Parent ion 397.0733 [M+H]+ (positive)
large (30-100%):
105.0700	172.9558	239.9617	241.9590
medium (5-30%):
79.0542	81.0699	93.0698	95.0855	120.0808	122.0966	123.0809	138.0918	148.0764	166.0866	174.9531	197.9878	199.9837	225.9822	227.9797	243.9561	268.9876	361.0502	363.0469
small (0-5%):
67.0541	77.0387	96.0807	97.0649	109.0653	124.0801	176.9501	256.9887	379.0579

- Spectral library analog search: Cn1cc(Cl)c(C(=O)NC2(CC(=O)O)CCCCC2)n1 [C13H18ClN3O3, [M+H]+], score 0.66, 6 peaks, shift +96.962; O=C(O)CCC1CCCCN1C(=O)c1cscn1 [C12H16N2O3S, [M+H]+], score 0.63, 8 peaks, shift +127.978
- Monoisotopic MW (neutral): 396.0644
- Formulas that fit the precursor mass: C15H19Cl2FN2O5 (+1.3 ppm), C18H18Cl2N2O4 (+4.2 ppm), C16H11F3N4O5 (-5.4 ppm), C15H14FN4O6P (+6.4 ppm), C16H17ClF4N2OS (-6.6 ppm); 225 CHNOPSFCl formulas within 10 ppm
- What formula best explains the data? C18H18Cl2N2O4
- Formula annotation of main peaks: 239.9617 C10H4Cl2NO2+; 105.0700 C8H9+; 95.0855 C7H11+
- Please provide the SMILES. O=C(O)CCC1CCN(C(=O)c2cc(-c3c(Cl)cccc3Cl)on2)CC1
- Which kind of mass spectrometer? Bruker timsTOF Pro 2
- Which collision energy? 40 eV
- CCS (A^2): 194.7
